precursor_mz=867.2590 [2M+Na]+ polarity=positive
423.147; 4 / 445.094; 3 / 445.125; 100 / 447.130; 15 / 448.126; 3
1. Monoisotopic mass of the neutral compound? 422.1334
2. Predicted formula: C20H26N2O4S2
3. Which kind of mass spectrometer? Bruker timsTOF Pro 2
4. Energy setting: 20 eV
5. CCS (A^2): 285.1
